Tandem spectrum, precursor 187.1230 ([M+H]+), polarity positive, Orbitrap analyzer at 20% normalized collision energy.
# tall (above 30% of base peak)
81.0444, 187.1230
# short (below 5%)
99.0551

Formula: C12H14N2
Precursor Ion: C12H15N2+
Fragments: 81.0444 C4H5N2+
Class: Benzene and substituted derivatives / Xylenes
Smiles: n1c[nH]c(Cc2cccc(C)c2C)c1
Name: Detomidine
